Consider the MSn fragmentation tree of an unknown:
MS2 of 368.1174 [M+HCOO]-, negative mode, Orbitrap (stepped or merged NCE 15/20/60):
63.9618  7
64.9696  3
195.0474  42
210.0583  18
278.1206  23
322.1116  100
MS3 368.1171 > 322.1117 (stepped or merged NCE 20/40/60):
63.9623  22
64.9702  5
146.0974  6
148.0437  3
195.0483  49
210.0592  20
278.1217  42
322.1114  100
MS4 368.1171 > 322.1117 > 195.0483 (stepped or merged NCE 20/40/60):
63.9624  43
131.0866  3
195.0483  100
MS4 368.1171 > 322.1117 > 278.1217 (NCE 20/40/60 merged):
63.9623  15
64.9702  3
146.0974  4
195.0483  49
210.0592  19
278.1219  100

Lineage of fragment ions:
C17H22NO6S- -(CH2O2)-> C16H20NO4S- -(C6H9NO2)-> C10H11O2S-
C17H22NO6S- -(CH2O2)-> C16H20NO4S- -(CO2)-> C15H20NO2S-
{"formula": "C16H21NO4S", "smiles": "O=C(O)C1CCN(S(=O)(=O)c2ccc3c(c2)CCCC3)CC1"}
